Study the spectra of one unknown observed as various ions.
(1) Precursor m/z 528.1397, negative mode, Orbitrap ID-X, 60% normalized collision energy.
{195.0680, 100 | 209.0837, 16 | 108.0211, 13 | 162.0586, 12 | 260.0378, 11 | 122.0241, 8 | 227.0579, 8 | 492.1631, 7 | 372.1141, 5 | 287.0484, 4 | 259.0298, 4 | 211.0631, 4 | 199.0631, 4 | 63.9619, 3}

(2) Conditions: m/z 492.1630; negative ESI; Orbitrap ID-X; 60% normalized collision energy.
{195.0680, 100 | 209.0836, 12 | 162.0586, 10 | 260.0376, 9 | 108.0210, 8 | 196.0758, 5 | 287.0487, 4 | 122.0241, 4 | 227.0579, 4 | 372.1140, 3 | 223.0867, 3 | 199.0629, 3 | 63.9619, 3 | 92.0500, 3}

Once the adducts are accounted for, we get 493.1703 from 528.1397 as [M+Cl]-, 493.1703 from 492.1630 as [M-H]-.
Formula	C23H31N3O5S2
Fragments	from the [M-H]- precursor, 287.0487 C14H11N2O3S-
Smiles	c1(S(=O)(=O)N(CC)CC)ccc(NC(=O)c2cccc(S(=O)(=O)N3CCC(C)CC3)c2)cc1
